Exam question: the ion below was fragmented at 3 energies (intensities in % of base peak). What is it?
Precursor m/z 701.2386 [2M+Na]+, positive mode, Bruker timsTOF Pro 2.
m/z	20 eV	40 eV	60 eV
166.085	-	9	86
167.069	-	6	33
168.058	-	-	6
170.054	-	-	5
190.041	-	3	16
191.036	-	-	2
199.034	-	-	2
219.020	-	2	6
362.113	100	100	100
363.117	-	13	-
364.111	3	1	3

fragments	362.113 C17H22ClNNaO4+; 190.041 C11H9ClN+; 166.085 C7H13NNaO2+
formula	C17H22ClNO4
smiles	CCC1OCCC1C(=O)NC(CC)(C(=O)O)c1ccc(Cl)cc1
name	rac-2-(4-chlorophenyl)-2-{[(2R,3S)-2-ethyloxolan-3-yl]formamido}butanoic acid
